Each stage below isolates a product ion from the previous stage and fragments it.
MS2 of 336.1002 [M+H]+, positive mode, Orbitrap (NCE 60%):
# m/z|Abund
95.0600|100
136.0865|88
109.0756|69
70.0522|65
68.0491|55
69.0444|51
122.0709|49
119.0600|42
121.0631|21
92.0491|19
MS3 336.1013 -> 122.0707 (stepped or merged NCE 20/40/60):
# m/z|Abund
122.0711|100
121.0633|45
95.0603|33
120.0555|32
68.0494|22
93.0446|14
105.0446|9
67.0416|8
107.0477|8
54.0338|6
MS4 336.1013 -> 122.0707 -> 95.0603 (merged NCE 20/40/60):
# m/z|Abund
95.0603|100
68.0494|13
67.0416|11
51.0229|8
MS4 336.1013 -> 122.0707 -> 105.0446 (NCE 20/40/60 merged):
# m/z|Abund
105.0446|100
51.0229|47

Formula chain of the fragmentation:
C15H18N3O4S+ -(C9H10O4S)-> C6H8N3+ -(CHN)-> C5H7N2+
C15H18N3O4S+ -(C9H10O4S)-> C6H8N3+ -(H3N)-> C6H5N2+
What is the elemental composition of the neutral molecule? C15H17N3O4S. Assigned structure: Cn1cc(NS(=O)(=O)c2ccc(CC(=O)O)cc2)c(C2CC2)n1.
